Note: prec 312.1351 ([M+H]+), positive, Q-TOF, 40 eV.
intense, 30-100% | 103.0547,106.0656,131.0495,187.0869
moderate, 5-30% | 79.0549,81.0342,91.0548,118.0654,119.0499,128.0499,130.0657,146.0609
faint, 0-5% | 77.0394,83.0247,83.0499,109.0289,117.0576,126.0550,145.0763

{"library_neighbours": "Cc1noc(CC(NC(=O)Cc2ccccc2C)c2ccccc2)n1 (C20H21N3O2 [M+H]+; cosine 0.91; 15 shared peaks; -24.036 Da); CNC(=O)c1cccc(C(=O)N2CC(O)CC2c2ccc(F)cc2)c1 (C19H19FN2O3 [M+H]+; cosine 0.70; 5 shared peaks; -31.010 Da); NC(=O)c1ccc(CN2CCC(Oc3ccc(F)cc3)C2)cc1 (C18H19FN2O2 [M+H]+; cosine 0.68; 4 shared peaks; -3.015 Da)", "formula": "C17H17N3O3", "fragments": "187.0869 C11H11N2O+; 131.0495 C9H7O+; 130.0657 C9H8N+; 119.0499 C8H7O+; 106.0656 C7H8N+; 103.0547 C8H7+; 81.0342 C5H5O+; 79.0549 C6H7+", "smiles": "c1ccccc1C(Cc1nc(C)no1)NC(=O)Cc1ccco1"}
